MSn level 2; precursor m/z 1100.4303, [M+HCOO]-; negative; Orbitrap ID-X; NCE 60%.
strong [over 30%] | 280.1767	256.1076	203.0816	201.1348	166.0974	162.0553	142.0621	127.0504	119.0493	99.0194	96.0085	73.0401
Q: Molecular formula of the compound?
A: C46H65N13O12S2
Q: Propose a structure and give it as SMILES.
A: NCCCCC(NC(=O)C1CCCN1C(=O)C1CSSCC(N)C(=O)NC(Cc2ccc(O)cc2)C(=O)NC(Cc2ccccc2)C(=O)NC(CCC(N)=O)C(=O)NC(CC(N)=O)C(=O)N1)C(=O)NCC(N)=O
Q: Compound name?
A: Lypressin
